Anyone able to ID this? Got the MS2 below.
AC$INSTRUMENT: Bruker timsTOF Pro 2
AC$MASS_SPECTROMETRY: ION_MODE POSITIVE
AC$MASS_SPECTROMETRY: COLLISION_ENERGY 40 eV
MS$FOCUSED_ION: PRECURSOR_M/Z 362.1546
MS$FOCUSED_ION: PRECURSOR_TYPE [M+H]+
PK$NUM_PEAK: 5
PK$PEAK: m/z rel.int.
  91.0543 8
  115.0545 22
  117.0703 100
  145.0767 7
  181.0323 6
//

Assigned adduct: [M+H]+. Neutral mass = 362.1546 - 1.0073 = 361.1473 Da.
Of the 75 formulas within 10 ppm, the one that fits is C18H23N3O3S (+3.6 ppm, RDBE 9).
Consistent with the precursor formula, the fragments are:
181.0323 C9H9O2S+, loss of C9H15N3O
145.0767 C9H9N2+, loss of C9H15NO3S
117.0703 C9H9+, loss of C9H15N3O3S
115.0545 C9H7+, loss of C9H17N3O3S
91.0543 C7H7+, loss of C11H17N3O3S; benzyl/tropylium
Note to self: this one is O=S(=O)(Nc1nnc(CC2CCCCC2)o1)c1ccc2c(c1)CCC2, C18H23N3O3S.
